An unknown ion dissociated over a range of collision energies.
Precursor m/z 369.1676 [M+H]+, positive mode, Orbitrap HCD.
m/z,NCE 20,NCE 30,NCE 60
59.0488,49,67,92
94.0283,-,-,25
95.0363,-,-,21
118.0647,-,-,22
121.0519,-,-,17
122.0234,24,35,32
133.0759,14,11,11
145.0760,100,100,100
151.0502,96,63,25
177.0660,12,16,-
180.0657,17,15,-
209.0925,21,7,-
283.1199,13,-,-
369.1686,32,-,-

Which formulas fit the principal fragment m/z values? 209.0925 C10H13N2O3+; 180.0657 C9H10NO3+; 177.0660 C9H9N2O2+; 151.0502 C7H7N2O2+; 133.0759 C8H9N2+; 122.0234 C6H4NO2+; 95.0363 C5H5NO+; 94.0283 C5H4NO+. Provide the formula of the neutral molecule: C18H20N6O3. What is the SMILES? COCCOc1cc(C(=O)NCc2nnnn2-c2ccc(C)cc2)ccn1.
